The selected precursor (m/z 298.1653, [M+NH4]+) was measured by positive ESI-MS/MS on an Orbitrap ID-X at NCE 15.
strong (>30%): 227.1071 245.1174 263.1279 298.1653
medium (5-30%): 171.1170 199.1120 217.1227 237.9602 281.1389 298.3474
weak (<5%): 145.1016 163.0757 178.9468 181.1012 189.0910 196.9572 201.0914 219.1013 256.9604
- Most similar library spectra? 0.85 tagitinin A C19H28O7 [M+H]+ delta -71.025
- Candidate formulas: C8H20N6O3S (-1.0 ppm), C11H16F4N4 (+1.3 ppm), C15H20O5 (+1.4 ppm), C8H17F5N4O (-2.8 ppm), C10H21ClN4O3 (+4.5 ppm); 11 CHNOPSFCl formulas within 5 ppm
- Formula: C15H20O5
- Top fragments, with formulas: 263.1279 C15H19O4+, 245.1174 C15H17O3+, 227.1071 C15H15O2+
- What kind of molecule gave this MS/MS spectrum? Lipids and lipid-like molecules > Prenol lipids > Terpene lactones
- NP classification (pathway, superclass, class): Terpenoids > Sesquiterpenoids
- Compound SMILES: O1C(=O)C(=C)C2C(O)CC3(C)C(O)CCC(C=O)C3C12
- From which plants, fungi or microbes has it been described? Centaurea zuccariniana
